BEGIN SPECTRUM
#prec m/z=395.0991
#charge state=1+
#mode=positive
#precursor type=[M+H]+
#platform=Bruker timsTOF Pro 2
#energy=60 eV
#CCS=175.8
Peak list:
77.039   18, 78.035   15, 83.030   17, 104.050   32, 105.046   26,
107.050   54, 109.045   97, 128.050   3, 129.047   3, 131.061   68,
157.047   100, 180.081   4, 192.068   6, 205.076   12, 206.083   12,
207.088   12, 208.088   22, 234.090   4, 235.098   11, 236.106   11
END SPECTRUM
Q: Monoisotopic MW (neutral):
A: 394.0911
Q: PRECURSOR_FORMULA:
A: C17H17F2N4O3S+
Q: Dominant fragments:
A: 157.047 C8H7F2O+; 109.045 C7H6F+; 107.050 C7H7O+; 77.039 C6H5+
Q: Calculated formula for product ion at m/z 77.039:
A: C6H5+
Q: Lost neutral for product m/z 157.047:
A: C9H10N4O2S
Q: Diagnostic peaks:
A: 77.039 = phenyl
Q: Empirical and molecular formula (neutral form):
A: C17H16F2N4O3S
Q: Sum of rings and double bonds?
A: 11
Q: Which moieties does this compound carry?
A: benzene ring; pyridine
Q: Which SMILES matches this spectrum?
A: CCn1c(-c2ccccn2)nnc1S(=O)(=O)Cc1cccc(OC(F)F)c1
